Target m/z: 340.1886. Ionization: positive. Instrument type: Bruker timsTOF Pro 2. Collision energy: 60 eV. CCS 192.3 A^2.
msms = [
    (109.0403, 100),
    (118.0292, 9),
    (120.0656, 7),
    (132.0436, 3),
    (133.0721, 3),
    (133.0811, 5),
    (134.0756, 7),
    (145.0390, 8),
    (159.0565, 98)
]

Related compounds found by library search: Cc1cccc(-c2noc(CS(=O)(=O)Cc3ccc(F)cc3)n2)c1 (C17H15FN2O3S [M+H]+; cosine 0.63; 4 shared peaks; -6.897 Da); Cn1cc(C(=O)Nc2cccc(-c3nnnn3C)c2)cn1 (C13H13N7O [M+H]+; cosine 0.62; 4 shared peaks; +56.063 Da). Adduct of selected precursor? [M+H]+. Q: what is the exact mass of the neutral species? 339.1808. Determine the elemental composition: C17H21N7O. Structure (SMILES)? Cc1cc(C(=O)Nc2cccc(-c3nnnn3C)c2)nn1C(C)(C)C.
